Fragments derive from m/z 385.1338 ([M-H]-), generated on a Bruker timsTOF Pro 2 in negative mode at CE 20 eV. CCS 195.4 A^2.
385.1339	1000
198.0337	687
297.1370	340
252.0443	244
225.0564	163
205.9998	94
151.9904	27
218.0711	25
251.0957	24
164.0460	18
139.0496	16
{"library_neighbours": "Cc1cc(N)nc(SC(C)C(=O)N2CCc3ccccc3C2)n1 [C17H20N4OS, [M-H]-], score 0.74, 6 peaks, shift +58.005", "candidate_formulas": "C19H22N4O3S (-0.5 ppm), C16H20F6N2O2 (-4.7 ppm), C15H18N10OS (+6.5 ppm), C19H27FO3S2 (+6.5 ppm); 125 CHNOPSFCl formulas within 10 ppm", "formula": "C19H22N4O3S", "fragments": "252.0443 C10H10N3O3S-, 198.0337 C7H8N3O2S-", "rdbe": "11", "groups": "ester, amide, thioether, benzene ring, pyrimidine", "smiles": "c1(N)nc(SC(C)C(=O)N2CCc3ccccc3C2)ncc1C(=O)OCC"}
